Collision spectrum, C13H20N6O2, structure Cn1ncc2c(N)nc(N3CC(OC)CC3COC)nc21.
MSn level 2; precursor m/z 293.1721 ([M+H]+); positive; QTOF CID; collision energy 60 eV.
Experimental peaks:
Ion m/z	RA	Annotation
94.0408	12
119.0358	13	C5H3N4+
121.0516	27
148.0627	83	C6H6N5+
177.0894	39	C7H9N6+
187.0738	26	C8H7N6+
188.0814	21
189.0892	100	C8H9N6+
Collision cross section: 167.2
